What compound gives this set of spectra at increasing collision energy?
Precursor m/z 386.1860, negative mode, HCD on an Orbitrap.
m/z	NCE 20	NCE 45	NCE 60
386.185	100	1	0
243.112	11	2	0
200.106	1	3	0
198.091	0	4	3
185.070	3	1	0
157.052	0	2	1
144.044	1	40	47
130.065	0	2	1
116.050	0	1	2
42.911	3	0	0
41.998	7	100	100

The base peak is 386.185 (C24H24N3O2-) when the collision energy is low and 41.998 (CNO-) when it is high.
Adduct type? [M-H]-. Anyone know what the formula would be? C24H25N3O2. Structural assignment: CC(C)Cn1cc(C(=O)NCCc2c[nH]c3ccccc23)c2ccccc2c1=O.
